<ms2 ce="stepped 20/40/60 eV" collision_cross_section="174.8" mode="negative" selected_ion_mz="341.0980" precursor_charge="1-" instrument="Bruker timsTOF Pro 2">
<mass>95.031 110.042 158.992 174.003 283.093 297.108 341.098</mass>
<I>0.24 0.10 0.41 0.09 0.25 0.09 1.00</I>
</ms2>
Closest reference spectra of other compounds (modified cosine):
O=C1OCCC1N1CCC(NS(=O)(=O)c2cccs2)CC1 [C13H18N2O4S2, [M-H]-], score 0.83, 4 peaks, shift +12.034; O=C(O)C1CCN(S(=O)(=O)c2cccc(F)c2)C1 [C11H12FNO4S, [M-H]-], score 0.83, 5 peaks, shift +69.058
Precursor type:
[M-H]-
What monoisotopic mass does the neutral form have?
342.1050
Candidate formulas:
C9H19ClN6O6 (-0.5 ppm), C15H19FN2O4S (+0.9 ppm), C17H21Cl2FN2 (-3.8 ppm), C11H18F3N4O3P (-4.6 ppm), C12H18ClF3N4O2 (-5.1 ppm); 86 CHNOPSFCl formulas within 10 ppm
Anyone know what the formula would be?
C15H19FN2O4S
Interpreted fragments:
297.108 C14H18FN2O2S-, 283.093 C13H16FN2O2S-, 174.003 C6H5FNO2S-, 158.992 C6H4FO2S-, 95.031 C6H4F-
Connectivity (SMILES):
O=C1OCCC1N1CCCC(NS(=O)(=O)c2cccc(F)c2)C1
